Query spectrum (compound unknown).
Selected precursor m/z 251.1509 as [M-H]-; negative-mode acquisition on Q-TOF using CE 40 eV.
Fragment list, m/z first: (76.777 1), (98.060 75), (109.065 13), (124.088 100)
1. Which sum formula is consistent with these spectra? C12H20N4O2
2. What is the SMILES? CCc1cc(NC(=O)N2CCC(CO)C2)n(C)n1
